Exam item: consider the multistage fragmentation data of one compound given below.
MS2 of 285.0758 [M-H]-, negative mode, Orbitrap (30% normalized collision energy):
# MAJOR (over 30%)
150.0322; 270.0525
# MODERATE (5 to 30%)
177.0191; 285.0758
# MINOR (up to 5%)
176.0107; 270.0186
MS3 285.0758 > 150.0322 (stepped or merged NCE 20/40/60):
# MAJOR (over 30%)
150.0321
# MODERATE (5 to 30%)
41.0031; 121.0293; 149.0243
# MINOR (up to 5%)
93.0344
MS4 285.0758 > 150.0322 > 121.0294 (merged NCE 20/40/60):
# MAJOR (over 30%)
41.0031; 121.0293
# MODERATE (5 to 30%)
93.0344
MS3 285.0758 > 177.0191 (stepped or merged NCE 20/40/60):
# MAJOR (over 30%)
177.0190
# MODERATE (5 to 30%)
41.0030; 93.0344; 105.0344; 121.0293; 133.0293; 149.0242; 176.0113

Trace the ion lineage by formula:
C16H13O5- -(C8H7O2)-> C8H6O3- -(CHO)-> C7H5O2-
C16H13O5- -(C7H8O)-> C9H5O4-
formula	C16H14O5
class	Phenylpropanoids and polyketides > Linear 1,3-diarylpropanoids > Chalcones and dihydrochalcones
np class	Shikimates and Phenylpropanoids > Flavonoids
name	Licochalcone B
smiles	COc1c(C=CC(=O)c2ccc(O)cc2)ccc(O)c1O
main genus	Glycyrrhiza
